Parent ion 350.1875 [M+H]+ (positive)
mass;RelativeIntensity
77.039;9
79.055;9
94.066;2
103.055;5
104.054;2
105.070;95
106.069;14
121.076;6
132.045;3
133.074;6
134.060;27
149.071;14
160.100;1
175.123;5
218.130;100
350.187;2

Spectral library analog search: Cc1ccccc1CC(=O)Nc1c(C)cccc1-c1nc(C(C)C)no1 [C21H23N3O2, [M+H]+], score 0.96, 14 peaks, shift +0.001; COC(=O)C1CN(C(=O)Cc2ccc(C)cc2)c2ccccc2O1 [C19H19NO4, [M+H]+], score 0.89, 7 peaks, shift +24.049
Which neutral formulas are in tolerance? C21H23N3O2 (+3.4 ppm), C13H28ClN7S (-3.8 ppm), C18H27N3O2S (-6.2 ppm), C14H20FN9O (+7.8 ppm), C15H28ClN3O4 (+9.7 ppm); 37 CHNOPSFCl formulas within 10 ppm
Best-fit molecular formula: C21H23N3O2
Structure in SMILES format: Cc1ccc(CC(=O)Nc2c(C)cccc2-c2nc(C(C)C)no2)cc1
MS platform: Bruker timsTOF Pro 2
Collision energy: stepped 20/40/60 eV
CCS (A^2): 183.5
